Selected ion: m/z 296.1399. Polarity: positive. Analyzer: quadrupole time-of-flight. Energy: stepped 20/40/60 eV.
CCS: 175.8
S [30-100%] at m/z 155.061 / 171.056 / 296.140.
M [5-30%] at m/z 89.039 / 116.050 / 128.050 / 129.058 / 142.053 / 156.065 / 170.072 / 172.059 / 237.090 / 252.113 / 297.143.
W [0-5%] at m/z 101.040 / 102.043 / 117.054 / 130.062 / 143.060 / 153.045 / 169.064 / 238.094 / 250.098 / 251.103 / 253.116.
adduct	[M+H]+
fragments	252.113 C15H14N3O+; 250.098 C15H12N3O+; 170.072 C10H8N3+; 129.058 C9H7N+; 128.050 C9H6N+
formula	C17H17N3O2
groups	benzene ring, pyridine
smiles	c1ccc2ncccc2c1-c1noc(C2(COCC)CC2)n1
